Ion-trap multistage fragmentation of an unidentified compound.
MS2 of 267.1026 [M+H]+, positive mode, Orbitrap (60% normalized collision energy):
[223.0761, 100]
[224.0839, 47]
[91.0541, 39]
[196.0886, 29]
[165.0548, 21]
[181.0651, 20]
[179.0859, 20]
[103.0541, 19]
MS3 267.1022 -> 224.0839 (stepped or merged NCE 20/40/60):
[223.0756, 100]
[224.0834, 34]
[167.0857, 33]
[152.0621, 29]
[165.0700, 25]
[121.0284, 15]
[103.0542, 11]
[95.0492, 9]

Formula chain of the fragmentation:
C17H15O3+ -(C2H3O)-> C15H12O2+
Question: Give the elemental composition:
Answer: C17H14O3
Question: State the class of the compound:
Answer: Phenylpropanoids and polyketides > Isoflavonoids > O-methylated isoflavonoids
Question: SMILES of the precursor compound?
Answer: o1cc(-c2ccccc2)c(=O)c2c(C)cc(OC)cc12
Question: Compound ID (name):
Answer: 5-Methyl-7-methoxyisoflavone
